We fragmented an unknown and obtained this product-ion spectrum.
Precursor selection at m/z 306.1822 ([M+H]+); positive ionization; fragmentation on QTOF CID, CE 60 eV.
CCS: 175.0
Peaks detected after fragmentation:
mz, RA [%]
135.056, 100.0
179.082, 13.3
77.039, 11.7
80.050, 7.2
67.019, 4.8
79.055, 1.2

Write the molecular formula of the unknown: C16H23N3O3. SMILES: CC1Cc2c(C(=O)N3CC4(CCCCO4)C3)n[nH]c2C(C)O1.
